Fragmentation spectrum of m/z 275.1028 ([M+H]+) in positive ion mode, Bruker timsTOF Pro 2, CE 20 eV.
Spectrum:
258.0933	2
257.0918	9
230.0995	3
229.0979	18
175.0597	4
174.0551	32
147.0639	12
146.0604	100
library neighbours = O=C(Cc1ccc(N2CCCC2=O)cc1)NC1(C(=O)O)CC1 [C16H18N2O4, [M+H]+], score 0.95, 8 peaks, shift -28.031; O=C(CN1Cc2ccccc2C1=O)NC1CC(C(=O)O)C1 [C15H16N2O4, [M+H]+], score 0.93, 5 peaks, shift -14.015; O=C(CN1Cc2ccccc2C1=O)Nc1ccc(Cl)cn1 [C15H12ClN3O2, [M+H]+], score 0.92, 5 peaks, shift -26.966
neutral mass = 274.0954
formula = C14H14N2O4
fragments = 257.0918 C14H13N2O3+; 229.0979 C13H13N2O2+; 174.0551 C10H8NO2+; 146.0604 C9H8NO+
smiles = O=C(CN1Cc2ccccc2C1=O)NC1(C(=O)O)CC1
